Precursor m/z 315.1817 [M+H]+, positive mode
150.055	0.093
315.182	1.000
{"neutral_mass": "314.1743", "formula": "C17H22N4O2", "fragments": "150.055 C8H8NO2+", "rdbe": "9", "smiles": "CCc1cc(C(=O)N2CCC(Cc3cnn(C)c3)C2)cc(=O)[nH]1", "instrument": "Orbitrap ID-X", "collision_energy": "20% (normalized)"}
